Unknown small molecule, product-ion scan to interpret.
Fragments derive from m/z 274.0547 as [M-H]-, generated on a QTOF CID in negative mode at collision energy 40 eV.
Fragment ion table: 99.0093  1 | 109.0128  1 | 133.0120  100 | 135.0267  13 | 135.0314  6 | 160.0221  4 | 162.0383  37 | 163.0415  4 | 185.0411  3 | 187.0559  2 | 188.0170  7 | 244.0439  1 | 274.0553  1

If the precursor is [M-H]-, then M = 274.0547 + 1.0073 = 275.0620 Da.
Elemental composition C14H13NO3S (+1.3 ppm, RDBE 9), picked from 34 formulas within 10 ppm.
Which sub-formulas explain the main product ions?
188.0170 C10H6NOS-, loss of C4H6O2
162.0383 C9H8NS-, loss of C5H4O3
160.0221 C9H6NS-, loss of C5H6O3
135.0267 C8H7S-, loss of C6H5NO3
133.0120 C8H5S-, loss of C6H7NO3
Spectrum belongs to 1-[(1-benzothiophen-3-yl)methyl]-5-oxopyrrolidine-3-carboxylic acid (C14H13NO3S); structure given as C1C(C(=O)O)CC(=O)N1Cc1csc2ccccc12.
